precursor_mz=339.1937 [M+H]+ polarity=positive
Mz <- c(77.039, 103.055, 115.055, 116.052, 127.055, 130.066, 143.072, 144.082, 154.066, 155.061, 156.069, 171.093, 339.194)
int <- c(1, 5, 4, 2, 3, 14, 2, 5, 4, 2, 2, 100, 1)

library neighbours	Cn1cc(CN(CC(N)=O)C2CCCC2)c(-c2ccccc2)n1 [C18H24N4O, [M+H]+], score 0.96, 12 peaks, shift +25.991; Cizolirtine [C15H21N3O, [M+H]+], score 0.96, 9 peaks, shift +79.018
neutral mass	338.1855
formula	C18H22N6O
fragments	171.093 C11H11N2+, 154.066 C11H8N+
rdbe	11
smiles	Cn1cc(CN2CCC(O)(Cn3ccnn3)C2)c(-c2ccccc2)n1
instrument	Bruker timsTOF Pro 2
collision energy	stepped 20/40/60 eV
ccs	178.4
